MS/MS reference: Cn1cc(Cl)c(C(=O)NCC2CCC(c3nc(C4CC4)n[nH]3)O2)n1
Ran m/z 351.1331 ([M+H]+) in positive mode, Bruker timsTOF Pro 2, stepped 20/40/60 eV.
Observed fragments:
       m/z      Abund        Ion
    92.050          2
   138.067          5   C6H8N3O+
   143.001         64 C5H4ClN2O+
   148.088          5   C8H10N3+
   162.103          3   C9H12N3+
   174.103         32  C10H12N3+
   192.114         12
   333.123         14 C15H18ClN6O+
   351.133        100 C15H20ClN6O2+
